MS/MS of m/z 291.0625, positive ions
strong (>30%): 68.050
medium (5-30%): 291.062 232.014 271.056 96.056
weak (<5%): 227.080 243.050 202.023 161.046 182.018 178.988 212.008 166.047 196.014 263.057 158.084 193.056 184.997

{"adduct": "[M+H]+", "formula": "C11H10ClF3N4", "fragments": "271.056 C11H10ClF2N4+; 161.046 C7H6F3N+; 96.056 C4H6N3+", "smiles": "Cn1cc(CNc2ccc(Cl)c(C(F)(F)F)c2)nn1", "name": "4-chloro-N-[(1-methyl-1H-1,2,3-triazol-4-yl)methyl]-3-(trifluoromethyl)aniline", "instrument": "Bruker timsTOF Pro 2", "collision_energy": "stepped 20/40/60 eV", "ccs": "162.9"}
